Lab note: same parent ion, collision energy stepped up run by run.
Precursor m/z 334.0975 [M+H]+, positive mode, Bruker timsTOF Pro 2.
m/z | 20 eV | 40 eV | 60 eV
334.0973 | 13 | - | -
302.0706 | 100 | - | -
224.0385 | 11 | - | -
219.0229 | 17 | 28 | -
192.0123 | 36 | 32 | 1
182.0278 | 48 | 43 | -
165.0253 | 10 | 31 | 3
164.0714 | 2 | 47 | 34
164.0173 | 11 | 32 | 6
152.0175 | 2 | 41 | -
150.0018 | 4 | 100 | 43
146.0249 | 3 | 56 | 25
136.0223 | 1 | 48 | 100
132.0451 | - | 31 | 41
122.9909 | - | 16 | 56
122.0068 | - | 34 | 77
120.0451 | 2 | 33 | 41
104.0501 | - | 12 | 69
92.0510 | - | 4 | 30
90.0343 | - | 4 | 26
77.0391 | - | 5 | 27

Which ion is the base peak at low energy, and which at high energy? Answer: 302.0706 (C13H12N5O2S+) and 136.0223 (C7H6NS+), respectively.
Q: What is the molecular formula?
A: C14H15N5O3S
Q: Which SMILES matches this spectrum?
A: COC(=O)c1cccc(NC(=O)CSc2nnnn2C2CC2)c1
Q: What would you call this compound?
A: methyl 3-{2-[(1-cyclopropyl-1H-1,2,3,4-tetrazol-5-yl)sulfanyl]acetamido}benzoate
